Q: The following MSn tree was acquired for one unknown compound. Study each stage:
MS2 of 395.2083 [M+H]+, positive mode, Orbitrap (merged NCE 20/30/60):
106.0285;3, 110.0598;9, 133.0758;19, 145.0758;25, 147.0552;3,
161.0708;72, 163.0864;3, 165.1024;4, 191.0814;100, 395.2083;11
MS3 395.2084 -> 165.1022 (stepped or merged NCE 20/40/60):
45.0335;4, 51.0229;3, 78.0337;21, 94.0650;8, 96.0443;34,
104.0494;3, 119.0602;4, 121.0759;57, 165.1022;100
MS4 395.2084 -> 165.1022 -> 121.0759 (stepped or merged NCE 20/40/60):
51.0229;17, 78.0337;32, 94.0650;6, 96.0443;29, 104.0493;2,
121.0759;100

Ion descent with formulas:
C22H27N4O3+ -(C13H14N2O2)-> C9H13N2O+ -(C2H4O)-> C7H9N2+
FORMULA: C22H26N4O3
SMILES: Cc1ccc(N2CCCC(NC(=O)c3cccnc3N3CCOCC3)C2=O)cc1
